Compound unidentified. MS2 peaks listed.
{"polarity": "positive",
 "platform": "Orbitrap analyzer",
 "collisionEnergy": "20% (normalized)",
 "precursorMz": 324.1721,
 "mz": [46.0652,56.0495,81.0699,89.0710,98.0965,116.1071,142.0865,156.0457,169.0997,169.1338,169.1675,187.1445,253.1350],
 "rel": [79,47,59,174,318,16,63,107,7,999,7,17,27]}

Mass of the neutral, [M+H]+ basis: 324.1721 - 1.0073 = 323.1648 Da
Got 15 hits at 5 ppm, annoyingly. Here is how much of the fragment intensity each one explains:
C16H22FN3O3 +0.9 ppm, 99%
C9H22FN9OS -1.2 ppm, 99%
C11H23ClFN7O +3.6 ppm, 95%
C10H23FN7O2P +4.1 ppm, 99%
Rather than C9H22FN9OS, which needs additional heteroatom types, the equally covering C16H22FN3O3 is selected (+0.9 ppm, RDBE 7).
Candidate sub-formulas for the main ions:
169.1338 C9H17N2O+, loss of C7H6FNO2
156.0457 C7H7FNO2+, loss of C9H16N2O
142.0865 C7H12NO2+, loss of C9H11FN2O
98.0965 C6H12N+, loss of C10H11FN2O3
89.0710 C3H9N2O+, loss of C13H14FNO2
81.0699 C6H9+, loss of C10H14FN3O3
46.0652 C2H8N+, loss of C14H15FN2O3
The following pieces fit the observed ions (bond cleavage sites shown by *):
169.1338 *C1CCCC(NC(=O)NCC)C1
156.0457 *OC(=O)Nc1ccc(F)cc1
98.0965 *NC1CCCC(*)C1
89.0710 *NC(=O)NCC
So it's CCNC(=O)NC1CCCC(OC(=O)Nc2ccc(F)cc2)C1, which fits C16H22FN3O3.
